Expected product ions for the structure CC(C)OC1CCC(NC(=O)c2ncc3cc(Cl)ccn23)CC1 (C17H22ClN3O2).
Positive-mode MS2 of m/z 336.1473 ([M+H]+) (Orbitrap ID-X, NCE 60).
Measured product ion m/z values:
197.011 100
81.070 72
142.005 50
79.054 28
169.016 13
123.995 6
179.001 5
151.006 5
53.039 5
41.039 2
